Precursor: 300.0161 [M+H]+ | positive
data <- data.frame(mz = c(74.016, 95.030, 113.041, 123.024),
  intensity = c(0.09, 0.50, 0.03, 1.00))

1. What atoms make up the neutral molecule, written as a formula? C12H10FNO3S2
2. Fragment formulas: 123.024 C7H4FO+, 95.030 C6H4F+
3. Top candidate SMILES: CS(=O)(=O)c1ccsc1NC(=O)c1cccc(F)c1
4. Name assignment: 3-fluoro-N-(3-methanesulfonylthiophen-2-yl)benzamide
5. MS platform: Bruker timsTOF Pro 2
6. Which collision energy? stepped 20/40/60 eV
7. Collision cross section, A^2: 162.4
